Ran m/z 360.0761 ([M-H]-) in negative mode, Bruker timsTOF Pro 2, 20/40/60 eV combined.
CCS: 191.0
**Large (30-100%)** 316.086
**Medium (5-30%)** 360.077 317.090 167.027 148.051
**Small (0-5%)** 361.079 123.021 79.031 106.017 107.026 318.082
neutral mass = 361.0829
precursor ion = C17H15ClN3O4-
fragments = 316.086 C16H15ClN3O2-; 167.027 C9H8ClO-; 148.051 C7H6N3O-; 123.021 C5H3N2O2-; 79.031 C4H3N2-
neutral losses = CO2 (carbon dioxide) to 316.086
formula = C17H16ClN3O4
rdbe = 11
groups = carboxylic acid; amide; benzene ring; morpholine; aryl chloride
smiles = CC1C(c2cccc(Cl)c2)OCCN1C(=O)c1cnc(C(=O)O)cn1
